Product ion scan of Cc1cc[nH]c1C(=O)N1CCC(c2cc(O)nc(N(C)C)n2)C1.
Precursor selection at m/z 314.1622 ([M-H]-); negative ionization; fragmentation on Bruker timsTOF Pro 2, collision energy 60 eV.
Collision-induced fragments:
strong (>30%): 164.0825 [C8H10N3O-] 207.1248 [C10H15N4O-]
medium (5-30%): 151.0737 205.1093 [C10H13N4O-]
weak (<5%): 162.0682 [C8H8N3O-] 177.0928 178.0975 [C9H12N3O-] 189.0772 [C9H9N4O-]
Collision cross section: 188.7
